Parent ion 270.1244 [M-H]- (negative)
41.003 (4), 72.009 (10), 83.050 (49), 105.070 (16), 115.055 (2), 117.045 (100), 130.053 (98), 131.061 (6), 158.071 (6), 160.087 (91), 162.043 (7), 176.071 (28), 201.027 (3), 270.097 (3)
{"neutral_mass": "271.1321", "candidate_formulas": "C15H17N3O2 (-1.5 ppm), C10H18ClN7 (+1.7 ppm), C8H14FN9O (+4.2 ppm); 9 CHNOPSFCl formulas within 5 ppm", "formula": "C15H17N3O2", "fragments": "160.087 C9H10N3-, 130.053 C8H6N2-, 117.045 C7H5N2-", "smiles": "c1cccc2[nH]c(CN(C)C(=O)C3=C(C)OCC3)nc12", "instrument": "Orbitrap ID-X", "collision_energy": "60% (normalized)"}
